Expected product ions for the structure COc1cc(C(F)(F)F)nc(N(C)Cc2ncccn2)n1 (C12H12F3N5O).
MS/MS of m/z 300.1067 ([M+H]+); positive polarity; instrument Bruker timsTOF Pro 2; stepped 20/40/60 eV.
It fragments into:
moz = { 81.045, 83.061, 122.072, 134.022, 177.028, 220.070, 257.065, 300.108 };
intensity = { 3, 2, 3, 4, 16, 38, 5, 100 };
annotation = ["C4H5N2+", "C4H7N2+", "C6H8N3+", "", "C6H4F3N2O+", "C8H9F3N3O+", "", "C12H13F3N5O+"]
CCS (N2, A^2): 155.3
